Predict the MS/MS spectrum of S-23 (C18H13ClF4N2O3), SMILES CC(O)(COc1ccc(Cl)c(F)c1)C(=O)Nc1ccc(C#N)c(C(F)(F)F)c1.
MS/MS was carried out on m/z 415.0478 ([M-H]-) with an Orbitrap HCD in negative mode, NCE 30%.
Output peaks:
144.9857=100 C6H3ClFO-
185.0325=8 C8H4F3N2-
241.0585=9
269.0531=12
